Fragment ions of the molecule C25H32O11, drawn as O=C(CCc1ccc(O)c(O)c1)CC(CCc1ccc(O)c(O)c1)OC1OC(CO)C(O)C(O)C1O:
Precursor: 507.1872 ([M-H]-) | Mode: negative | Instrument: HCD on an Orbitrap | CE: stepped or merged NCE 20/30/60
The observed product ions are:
{59.014, 5} [C2H3O2-]  {83.050, 57} [C5H7O-]  {109.029, 8} [C6H5O2-]  {121.029, 53} [C7H5O2-]  {147.045, 6} [C9H7O2-]  {179.071, 3} [C10H11O3-]  {205.086, 22} [C12H13O3-]  {327.121, 100} [C19H19O5-]  {507.185, 6} [C25H31O11-]
